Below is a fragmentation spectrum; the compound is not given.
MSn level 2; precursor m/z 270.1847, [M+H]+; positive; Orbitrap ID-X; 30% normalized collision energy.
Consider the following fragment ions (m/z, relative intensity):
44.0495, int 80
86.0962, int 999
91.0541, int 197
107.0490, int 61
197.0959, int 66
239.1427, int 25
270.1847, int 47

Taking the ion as [M+H]+, the neutral mass is 270.1847 - 1.0073 = 269.1774 Da.
Within 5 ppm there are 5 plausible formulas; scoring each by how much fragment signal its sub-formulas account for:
C8H21F2N7O -0.5 ppm, 82%
C18H23NO -2.0 ppm, 100%
C13H23F4N +2.8 ppm, 76%
C10H25ClFN5 -3.1 ppm, 82%
C11H20FN7 +3.7 ppm, 89%
Peak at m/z 197.0959: consistent with C14H13O+ from C18H23NO, impossible for C11H20FN7.
Note: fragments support C18H23NO best. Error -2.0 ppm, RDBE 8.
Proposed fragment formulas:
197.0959 C14H13O+, loss of C4H11N
107.0490 C7H7O+, loss of C11H17N
91.0541 C7H7+, loss of C11H17NO; benzyl/tropylium
86.0962 C5H12N+, loss of C13H12O
44.0495 C2H6N+, loss of C16H18O
Suggested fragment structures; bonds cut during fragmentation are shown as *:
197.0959 *COc1ccccc1Cc1ccccc1
91.0541 *Cc1ccccc1
86.0962 *CCCCNC
Which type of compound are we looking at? Benzenoids > Benzene and substituted derivatives > Diphenylmethanes
Assigned: Bifemelane / C18H23NO / CNCCCCOc1ccccc1Cc1ccccc1
